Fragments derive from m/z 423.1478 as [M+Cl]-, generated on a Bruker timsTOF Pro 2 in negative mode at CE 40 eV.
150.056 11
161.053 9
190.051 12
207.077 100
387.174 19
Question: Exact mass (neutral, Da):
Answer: 388.1787
Question: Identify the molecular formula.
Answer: C24H24N2O3
Question: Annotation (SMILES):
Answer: COc1cccc(C(=O)NCC(=O)NC(Cc2ccccc2)c2ccccc2)c1
